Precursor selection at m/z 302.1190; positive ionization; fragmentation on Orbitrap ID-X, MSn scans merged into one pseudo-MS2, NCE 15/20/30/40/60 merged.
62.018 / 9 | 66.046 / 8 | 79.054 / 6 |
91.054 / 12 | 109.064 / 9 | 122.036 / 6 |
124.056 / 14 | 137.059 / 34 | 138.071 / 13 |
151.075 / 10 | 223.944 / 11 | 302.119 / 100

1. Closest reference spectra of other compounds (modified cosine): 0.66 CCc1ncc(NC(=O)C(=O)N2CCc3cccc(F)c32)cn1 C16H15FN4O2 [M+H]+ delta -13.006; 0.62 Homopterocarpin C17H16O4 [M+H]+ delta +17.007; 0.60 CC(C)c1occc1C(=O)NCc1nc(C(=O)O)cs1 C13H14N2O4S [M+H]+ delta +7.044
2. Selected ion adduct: [M+H]+
3. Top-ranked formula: C17H16FNO3
4. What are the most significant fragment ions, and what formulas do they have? 151.075 C9H11O2+, 138.071 C8H9FN+, 137.059 C8H9O2+, 124.056 C7H7FN+, 91.054 C7H7+
5. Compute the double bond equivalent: 10
6. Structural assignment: COc1cccc2c1OC(C)C(=O)N(c1ccccc1F)C2
